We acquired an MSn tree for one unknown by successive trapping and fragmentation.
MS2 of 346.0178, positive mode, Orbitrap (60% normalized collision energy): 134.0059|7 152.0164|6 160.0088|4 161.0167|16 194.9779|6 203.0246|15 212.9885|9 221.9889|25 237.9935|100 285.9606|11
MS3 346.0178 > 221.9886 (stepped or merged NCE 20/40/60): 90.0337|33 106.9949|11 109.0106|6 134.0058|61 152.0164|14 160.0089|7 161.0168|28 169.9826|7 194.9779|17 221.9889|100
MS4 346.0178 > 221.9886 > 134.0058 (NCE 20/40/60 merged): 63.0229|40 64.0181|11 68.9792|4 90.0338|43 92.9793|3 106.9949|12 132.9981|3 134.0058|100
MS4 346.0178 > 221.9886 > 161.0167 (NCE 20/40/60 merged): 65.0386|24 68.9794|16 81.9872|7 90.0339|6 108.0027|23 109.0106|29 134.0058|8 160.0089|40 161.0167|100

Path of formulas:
C13H14Cl2N3O2S+ -(C4H9ClO2)-> C9H5ClN3S+ -(C2HClN2)-> C7H4NS+
C13H14Cl2N3O2S+ -(C4H9ClO2)-> C9H5ClN3S+ -(CClN)-> C8H5N2S+
Ionization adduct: [M+H]+
Candidate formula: C13H13Cl2N3O2S
Inferred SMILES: CC(C)S(=O)(=O)c1ccccc1Nc1nc(Cl)ncc1Cl
